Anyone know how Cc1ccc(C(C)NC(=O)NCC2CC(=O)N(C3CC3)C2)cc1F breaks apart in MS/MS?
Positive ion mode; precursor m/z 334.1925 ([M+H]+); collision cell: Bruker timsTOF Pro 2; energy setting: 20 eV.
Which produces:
Product m/z  intensity  Annotation
155.118  1.000  C8H15N2O+
198.124  0.787  C9H16N3O2+
137.077  0.756  C9H10F+
181.098  0.328  C9H13N2O2+
72.081  0.246  C4H10N+
334.194  0.023  C18H25FN3O2+
Collision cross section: 172.2
